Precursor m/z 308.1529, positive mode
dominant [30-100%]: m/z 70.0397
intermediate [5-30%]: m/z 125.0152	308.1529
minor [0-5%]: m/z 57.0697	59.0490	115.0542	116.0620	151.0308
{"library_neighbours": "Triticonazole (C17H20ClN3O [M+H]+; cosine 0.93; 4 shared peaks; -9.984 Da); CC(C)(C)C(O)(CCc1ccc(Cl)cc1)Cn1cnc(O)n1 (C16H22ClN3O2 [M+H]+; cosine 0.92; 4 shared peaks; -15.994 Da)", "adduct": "[M+H]+", "formula": "C16H22ClN3O", "class": "Phenylbutylamines", "smiles": "CC(C)(C)C(O)(CCc1ccc(Cl)cc1)Cn1cncn1", "name": "Tebuconazole", "instrument": "Orbitrap ID-X, MSn scans merged into one pseudo-MS2", "collision_energy": "merged NCE 20/30/40/60"}
